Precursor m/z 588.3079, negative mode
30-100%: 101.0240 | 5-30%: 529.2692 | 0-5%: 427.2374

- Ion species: [M-H]-
- Neutral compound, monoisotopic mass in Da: 589.3152
- Which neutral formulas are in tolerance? C34H43N3O6 (0.0 ppm), C32H48ClF4NS (+3.3 ppm), C32H42F3N3O4 (+4.1 ppm), C22H49ClFN9O2S2 (+4.8 ppm); 148 CHNOPSFCl formulas within 5 ppm
- Write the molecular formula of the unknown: C34H43N3O6
- What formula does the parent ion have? C34H42N3O6-
- What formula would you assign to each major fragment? 529.2692 C32H37N2O5-; 427.2374 C28H31N2O2-
- Identify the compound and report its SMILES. c12ccccc1[nH]cc2CC1NC(=O)C23C(=O)CC(NC(C)=O)C(O)C(O)C(C)=CC(C)CC=CC2C(O)C(C)=C(C)C13
- Which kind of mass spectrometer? Orbitrap ID-X
- Collision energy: NCE 20
